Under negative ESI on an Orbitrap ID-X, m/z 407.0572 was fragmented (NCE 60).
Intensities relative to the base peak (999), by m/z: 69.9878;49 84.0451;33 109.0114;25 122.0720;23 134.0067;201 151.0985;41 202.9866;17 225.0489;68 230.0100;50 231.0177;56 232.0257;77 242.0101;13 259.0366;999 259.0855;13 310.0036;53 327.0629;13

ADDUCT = [M-H]-
FORMULA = C18H20N2O3S3
SMILES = CSc1ccccc1NS(=O)(=O)c1cc2c(s1)CCN(C(=O)C1CC1)C2
NAME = 5-CYCLOPROPANECARBONYL-N-[2-(METHYLSULFANYL)PHENYL]-4H,5H,6H,7H-THIENO[3,2-C]PYRIDINE-2-SULFONAMIDE
